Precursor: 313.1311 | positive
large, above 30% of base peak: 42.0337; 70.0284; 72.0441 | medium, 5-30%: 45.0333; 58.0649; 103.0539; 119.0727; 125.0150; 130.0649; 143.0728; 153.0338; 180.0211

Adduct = [M+H]+
Neutral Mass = 312.1241
Formula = C15H21ClN2O3
Fragments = 72.0441 C3H6NO+; 70.0284 C3H4NO+; 42.0337 C2H4N+
Diagnostic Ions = 125.0150 = chlorobenzyl
Groups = methoxy, urea, benzene ring, morpholine, aryl chloride
Smiles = O(C)CC(C)NC(=O)N1CCOC(c2ccc(Cl)cc2)C1
Instrument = Orbitrap ID-X
Collision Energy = NCE 60
